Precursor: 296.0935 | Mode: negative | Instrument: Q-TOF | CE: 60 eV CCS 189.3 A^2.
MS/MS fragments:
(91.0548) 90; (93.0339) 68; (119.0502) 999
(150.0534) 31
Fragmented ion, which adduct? [M-H]-. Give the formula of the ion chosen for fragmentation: C17H14NO4-. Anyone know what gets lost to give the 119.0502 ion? C9H7NO3. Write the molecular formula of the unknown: C17H15NO4. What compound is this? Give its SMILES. O=C(O)c1cccc(CNC(=O)C2COc3ccccc32)c1.
